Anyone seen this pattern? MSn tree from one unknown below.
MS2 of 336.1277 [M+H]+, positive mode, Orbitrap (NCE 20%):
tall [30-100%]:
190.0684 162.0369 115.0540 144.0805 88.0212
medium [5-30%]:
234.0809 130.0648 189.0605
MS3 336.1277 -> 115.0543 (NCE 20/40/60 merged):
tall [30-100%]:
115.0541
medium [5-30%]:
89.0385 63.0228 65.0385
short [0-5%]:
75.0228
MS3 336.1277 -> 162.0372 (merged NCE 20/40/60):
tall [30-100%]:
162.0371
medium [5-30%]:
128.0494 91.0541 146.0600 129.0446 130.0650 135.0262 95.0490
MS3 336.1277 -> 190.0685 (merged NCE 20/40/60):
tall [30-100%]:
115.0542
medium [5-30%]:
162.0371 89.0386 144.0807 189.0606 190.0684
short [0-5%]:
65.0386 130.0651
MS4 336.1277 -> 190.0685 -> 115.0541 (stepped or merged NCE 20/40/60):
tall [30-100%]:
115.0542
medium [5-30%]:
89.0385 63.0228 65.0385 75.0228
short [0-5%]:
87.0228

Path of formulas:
C18H18N5S+ -(C9H11N5S)-> C9H7+
C18H18N5S+ -(C7H6N4)-> C11H12NS+ -(C2H5NS)-> C9H7+
{"formula": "C18H17N5S", "smiles": "n1nnn(-c2ccccc2)c1SCCNCC#Cc1ccccc1"}
